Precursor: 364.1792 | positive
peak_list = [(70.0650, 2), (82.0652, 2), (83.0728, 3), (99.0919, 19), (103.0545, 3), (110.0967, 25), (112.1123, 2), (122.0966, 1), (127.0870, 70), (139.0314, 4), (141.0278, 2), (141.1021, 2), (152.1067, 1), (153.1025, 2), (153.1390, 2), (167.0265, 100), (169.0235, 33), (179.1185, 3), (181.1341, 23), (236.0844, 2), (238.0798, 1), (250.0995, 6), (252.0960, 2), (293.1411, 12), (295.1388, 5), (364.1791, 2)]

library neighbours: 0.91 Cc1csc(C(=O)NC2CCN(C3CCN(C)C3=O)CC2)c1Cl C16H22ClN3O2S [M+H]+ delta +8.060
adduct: [M+H]+
formula: C19H26ClN3O2
precursor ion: C19H27ClN3O2+
fragments: 167.0265 C9H8ClO+; 127.0870 C6H11N2O+; 110.0967 C7H12N+
smiles: c1(Cl)cc(C)c(C)cc1C(=O)NC1CCN(C2CCN(C)C2=O)CC1
instrument: Bruker timsTOF Pro 2
collision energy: 40 eV
ccs: 189.5
